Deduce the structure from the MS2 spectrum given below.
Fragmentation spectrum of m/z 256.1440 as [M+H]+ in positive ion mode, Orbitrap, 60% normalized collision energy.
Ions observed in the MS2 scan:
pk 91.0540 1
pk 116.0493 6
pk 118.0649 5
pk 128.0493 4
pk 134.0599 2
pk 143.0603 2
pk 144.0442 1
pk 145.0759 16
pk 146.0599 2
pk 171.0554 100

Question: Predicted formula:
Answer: C15H17N3O
Question: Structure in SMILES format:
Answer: O=C(Nc1cnc2ccccc2c1)NC1CCCC1
